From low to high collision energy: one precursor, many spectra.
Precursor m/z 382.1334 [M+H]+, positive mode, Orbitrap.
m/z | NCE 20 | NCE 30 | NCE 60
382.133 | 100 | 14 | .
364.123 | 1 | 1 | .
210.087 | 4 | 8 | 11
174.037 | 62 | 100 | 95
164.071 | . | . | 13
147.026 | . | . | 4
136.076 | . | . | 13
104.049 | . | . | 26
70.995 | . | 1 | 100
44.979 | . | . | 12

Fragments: 174.037 C10H8NS+
Formula: C19H19N5O2S
Smiles: O=C(NCc1csc(-c2ccccc2)n1)c1ccc(N2CCOCC2)nn1
